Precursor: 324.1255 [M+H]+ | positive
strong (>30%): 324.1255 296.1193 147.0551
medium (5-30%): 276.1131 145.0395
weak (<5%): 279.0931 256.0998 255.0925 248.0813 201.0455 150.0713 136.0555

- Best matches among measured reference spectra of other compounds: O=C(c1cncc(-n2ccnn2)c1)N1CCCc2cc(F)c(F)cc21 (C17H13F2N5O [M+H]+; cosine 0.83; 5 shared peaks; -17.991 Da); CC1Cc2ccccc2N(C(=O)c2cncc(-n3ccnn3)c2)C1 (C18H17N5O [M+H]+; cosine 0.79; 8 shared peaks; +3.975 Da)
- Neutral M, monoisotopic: 323.1182
- Formulas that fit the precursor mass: C17H14FN5O (0.0 ppm), C19H18ClN3 (-2.2 ppm), C10H20F3NO7 (-3.0 ppm); 23 CHNOPSFCl formulas within 5 ppm
- State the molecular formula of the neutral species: C17H14FN5O
- Assign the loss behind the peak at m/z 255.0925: C2H3N3
- Any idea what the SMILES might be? O=C(c1cncc(-n2ccnn2)c1)N1CCCc2ccc(F)cc21
- MS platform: Orbitrap ID-X
- CE: 20% (normalized)
